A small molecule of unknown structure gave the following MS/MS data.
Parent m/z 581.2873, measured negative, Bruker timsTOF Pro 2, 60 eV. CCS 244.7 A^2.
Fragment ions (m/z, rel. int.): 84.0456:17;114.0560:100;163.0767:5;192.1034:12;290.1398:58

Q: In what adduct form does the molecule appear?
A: [2M-H]-
Q: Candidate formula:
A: C16H21NO4
Q: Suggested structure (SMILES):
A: c1ccc(C)cc1CC(CNC(=O)C1CCOC1)C(=O)O
